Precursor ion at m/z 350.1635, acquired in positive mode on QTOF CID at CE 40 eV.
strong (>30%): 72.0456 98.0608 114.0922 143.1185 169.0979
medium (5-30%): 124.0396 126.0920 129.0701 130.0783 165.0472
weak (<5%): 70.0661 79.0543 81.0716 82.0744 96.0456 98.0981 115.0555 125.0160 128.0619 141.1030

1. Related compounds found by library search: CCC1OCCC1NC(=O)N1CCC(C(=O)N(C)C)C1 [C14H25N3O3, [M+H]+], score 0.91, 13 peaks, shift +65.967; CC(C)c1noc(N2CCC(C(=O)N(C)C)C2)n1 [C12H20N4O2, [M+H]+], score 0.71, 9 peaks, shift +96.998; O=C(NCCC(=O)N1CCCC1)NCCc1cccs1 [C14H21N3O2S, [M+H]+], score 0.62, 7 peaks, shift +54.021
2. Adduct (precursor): [M+H]+
3. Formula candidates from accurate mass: C14H25FN3O4P (-1.3 ppm), C18H24ClN3O2 (+1.5 ppm), C8H22ClF2N9O2 (+2.6 ppm), C13H24FN5O3S (-6.2 ppm); 52 CHNOPSFCl formulas within 10 ppm
4. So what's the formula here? C18H24ClN3O2
5. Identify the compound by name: N3,N3-dimethyl-N1-[(1r,3r)-3-(2-chlorophenyl)cyclobutyl]pyrrolidine-1,3-dicarboxamide
6. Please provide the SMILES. C(=O)(NC1CC(c2ccccc2Cl)C1)N1CCC(C(=O)N(C)C)C1
